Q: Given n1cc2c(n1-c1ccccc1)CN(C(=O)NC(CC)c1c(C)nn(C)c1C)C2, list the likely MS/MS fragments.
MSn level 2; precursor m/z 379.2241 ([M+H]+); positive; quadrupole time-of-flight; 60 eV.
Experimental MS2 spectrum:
94.065	12	C6H8N+
95.073	13
109.076	24	C6H9N2+
111.092	71	C6H11N2+
115.055	17
123.092	47	C7H11N2+
130.065	12
135.092	6	C8H11N2+
142.065	15	C10H8N+
151.123	100	C9H15N2+
156.068	9	C10H8N2+
157.076	9	C10H9N2+
167.061	8	C11H7N2+
169.076	32	C11H9N2+
194.129	9	C10H16N3O+
